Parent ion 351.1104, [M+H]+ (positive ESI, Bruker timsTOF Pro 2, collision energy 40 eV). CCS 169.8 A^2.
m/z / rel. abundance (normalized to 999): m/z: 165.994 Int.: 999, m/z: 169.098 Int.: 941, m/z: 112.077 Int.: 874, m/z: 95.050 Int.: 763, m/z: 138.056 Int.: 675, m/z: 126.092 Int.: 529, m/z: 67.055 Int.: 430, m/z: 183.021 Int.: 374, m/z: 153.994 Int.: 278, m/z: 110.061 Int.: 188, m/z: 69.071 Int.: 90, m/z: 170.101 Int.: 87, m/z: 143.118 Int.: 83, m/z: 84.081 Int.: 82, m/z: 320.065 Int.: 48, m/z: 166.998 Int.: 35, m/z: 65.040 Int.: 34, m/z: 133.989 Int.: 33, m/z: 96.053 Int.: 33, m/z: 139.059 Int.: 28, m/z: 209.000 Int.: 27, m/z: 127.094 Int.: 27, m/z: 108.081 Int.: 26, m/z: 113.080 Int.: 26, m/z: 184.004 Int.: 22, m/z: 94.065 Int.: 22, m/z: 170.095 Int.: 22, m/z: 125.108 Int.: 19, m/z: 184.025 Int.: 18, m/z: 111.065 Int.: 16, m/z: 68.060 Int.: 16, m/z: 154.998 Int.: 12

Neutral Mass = 350.1024
Candidate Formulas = C13H23ClF3O3P (+1.7 ppm), C13H17F3N4O2S (+2.0 ppm), C14H20ClFN2O5 (-3.9 ppm), C13H12F2N8O2 (-5.7 ppm); 109 CHNOPSFCl formulas within 10 ppm
Formula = C13H17F3N4O2S
Precursor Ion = C13H18F3N4O2S+
Smiles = CNC(=O)C1CCCC1NC(=O)NCc1nc(C(F)(F)F)cs1
